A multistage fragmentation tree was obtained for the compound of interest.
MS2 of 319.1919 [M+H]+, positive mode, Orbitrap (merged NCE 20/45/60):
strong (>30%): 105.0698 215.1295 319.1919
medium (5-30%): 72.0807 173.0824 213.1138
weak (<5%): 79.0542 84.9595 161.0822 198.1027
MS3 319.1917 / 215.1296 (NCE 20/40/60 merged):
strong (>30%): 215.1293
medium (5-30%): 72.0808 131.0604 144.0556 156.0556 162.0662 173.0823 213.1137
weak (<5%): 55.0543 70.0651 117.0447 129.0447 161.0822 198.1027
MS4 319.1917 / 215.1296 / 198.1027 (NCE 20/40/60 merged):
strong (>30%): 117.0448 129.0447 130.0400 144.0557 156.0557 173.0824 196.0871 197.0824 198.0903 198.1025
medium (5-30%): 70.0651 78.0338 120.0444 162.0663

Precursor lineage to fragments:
C20H23N4+, minus C8H8 gives C12H15N4+, minus H3N gives C12H12N3+
Formula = C20H22N4
Class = Benzodiazines
Smiles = CC(Nc1nc(N2CCCC2)nc2ccccc12)c1ccccc1
Name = importazole
